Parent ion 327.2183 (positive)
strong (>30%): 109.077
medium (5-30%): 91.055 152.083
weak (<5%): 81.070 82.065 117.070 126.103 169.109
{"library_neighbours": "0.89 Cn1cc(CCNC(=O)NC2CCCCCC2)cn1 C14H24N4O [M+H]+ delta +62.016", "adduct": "[M+H]+", "candidate_formulas": "C19H26N4O (+1.1 ppm), C15H31FO6 (+1.7 ppm), C9H24F2N10O (+2.3 ppm), C19H34S2 (+2.5 ppm), C14H32FN2O3P (-7.5 ppm); 22 CHNOPSFCl formulas within 10 ppm", "formula": "C19H26N4O", "fragments": "152.083 C7H10N3O+; 109.077 C6H9N2+; 91.055 C7H7+", "groups": "urea, benzene ring, pyrazole", "smiles": "Cn1cc(CCNC(=O)NC2(Cc3ccccc3)CCCC2)cn1", "instrument": "Bruker timsTOF Pro 2", "collision_energy": "40 eV", "ccs": "173.3"}
